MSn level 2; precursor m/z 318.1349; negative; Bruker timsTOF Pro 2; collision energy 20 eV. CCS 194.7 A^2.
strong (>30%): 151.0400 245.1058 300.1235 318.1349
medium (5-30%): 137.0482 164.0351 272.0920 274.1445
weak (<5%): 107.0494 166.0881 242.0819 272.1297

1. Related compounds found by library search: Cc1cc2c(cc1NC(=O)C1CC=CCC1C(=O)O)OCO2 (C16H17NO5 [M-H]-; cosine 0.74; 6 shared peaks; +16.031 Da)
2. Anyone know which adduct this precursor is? [M-H]-
3. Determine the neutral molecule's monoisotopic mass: 319.1420
4. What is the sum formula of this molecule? C17H21NO5
5. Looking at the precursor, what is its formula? C17H20NO5-
6. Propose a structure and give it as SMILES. CCOc1ccc(NC(=O)C2CC=CCC2C(=O)O)cc1CO
